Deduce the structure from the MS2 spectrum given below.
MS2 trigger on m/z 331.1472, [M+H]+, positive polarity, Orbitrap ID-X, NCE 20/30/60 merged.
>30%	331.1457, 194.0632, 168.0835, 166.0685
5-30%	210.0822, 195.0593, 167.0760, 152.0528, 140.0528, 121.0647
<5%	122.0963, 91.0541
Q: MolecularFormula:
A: C18H22N2O2S
Q: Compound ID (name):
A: 7-ETHYL-N-[(3-METHOXYPHENYL)METHYL]-4H,5H,6H,7H-THIENO[2,3-B]PYRIDINE-2-CARBOXAMIDE
Q: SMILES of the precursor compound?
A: CCN1CCCc2cc(C(=O)NCc3cccc(OC)c3)sc21
